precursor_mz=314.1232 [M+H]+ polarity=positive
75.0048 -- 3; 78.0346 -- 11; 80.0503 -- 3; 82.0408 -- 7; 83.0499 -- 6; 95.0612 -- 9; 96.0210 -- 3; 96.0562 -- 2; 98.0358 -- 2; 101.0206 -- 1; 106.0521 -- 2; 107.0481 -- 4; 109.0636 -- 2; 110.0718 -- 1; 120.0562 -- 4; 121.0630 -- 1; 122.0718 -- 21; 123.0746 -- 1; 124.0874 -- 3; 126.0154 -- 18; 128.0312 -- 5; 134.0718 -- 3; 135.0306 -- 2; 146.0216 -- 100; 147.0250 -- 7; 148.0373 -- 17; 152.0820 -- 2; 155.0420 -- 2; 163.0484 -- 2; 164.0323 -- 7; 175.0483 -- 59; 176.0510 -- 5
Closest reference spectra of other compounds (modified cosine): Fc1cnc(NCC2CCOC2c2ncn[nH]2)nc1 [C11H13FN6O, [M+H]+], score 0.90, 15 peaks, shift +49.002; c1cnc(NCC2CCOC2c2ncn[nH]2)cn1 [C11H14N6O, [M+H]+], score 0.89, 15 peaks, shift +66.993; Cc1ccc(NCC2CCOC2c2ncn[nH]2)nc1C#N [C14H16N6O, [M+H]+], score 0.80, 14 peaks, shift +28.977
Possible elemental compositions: C10H15F4N5O2 (-0.8 ppm), C13H14F3N5O (+2.8 ppm), C11H20FNO8 (-4.4 ppm), C12H24FNO3S2 (-7.2 ppm), C8H21ClN7O2P (-7.5 ppm); 36 CHNOPSFCl formulas within 10 ppm
Which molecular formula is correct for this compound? C13H14F3N5O
Determine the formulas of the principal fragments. 175.0483 C7H6F3N2+; 148.0373 C6H5F3N+; 146.0216 C6H3F3N+; 126.0154 C6H2F2N+; 122.0718 C6H8N3+
Which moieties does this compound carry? pyridine, trifluoromethyl
Compound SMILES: C(F)(F)(F)c1ccc(NCC2CCOC2c2ncn[nH]2)nc1
Instrument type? Bruker timsTOF Pro 2
Which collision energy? 60 eV
Collision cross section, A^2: 166.1
